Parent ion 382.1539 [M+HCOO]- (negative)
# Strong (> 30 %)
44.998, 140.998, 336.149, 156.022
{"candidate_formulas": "C17H24ClN3O2 (0.0 ppm), C10H23F4N5OS (-0.7 ppm), C13H25FN3O4P (-2.9 ppm), C12H24ClF4N3O (+3.8 ppm); 18 CHNOPSFCl formulas within 5 ppm", "formula": "C17H24ClN3O2", "smiles": "COc1ccc(Cl)cc1NC(=O)NC1CC2CCCC(C1)N2C", "instrument": "Orbitrap ID-X", "collision_energy": "merged NCE 15/20/60"}
